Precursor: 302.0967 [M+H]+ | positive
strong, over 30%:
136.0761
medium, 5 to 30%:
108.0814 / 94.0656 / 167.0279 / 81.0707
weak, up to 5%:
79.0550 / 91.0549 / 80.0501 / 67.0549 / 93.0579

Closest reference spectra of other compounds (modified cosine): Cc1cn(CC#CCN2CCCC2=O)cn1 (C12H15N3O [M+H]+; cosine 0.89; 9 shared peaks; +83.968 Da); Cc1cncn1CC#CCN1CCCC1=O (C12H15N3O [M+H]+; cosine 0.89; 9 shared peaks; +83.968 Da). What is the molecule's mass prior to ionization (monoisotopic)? 301.0885. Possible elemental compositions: C9H21Cl2N5S (-0.2 ppm), C23H11N (+0.9 ppm), C10H10F3N7O (-1.6 ppm), C15H15N3O2S (+3.1 ppm), C13H17FNO4P (+5.0 ppm); 45 CHNOPSFCl formulas within 10 ppm. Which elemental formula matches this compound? C15H15N3O2S. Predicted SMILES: c12scc(C)c1ncn(Cc1nc3c(o1)CCCC3)c2=O. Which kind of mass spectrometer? Bruker timsTOF Pro 2. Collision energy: 40 eV. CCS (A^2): 171.2.
